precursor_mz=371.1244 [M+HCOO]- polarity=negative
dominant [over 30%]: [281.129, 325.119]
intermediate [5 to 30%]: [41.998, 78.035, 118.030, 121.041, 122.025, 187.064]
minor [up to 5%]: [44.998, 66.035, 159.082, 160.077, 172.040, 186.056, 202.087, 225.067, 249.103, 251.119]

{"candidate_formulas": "C18H18N2O4 (-1.4 ppm), C12H27N2O2PS2 (+3.2 ppm), C11H18N8O2S (-3.5 ppm), C12H24Cl2N4O2 (-4.4 ppm); 27 CHNOPSFCl formulas within 5 ppm", "formula": "C18H18N2O4", "neutral_losses": "CH2O2 (formic acid from the adduct) to 325.119", "rdbe": "11", "smiles": "O=C(O)c1ccnc(C(=O)NC(c2ccc(OC)cc2)C2CC2)c1", "instrument": "Orbitrap ID-X, MSn scans merged into one pseudo-MS2", "collision_energy": "merged NCE 15/20/40/60"}
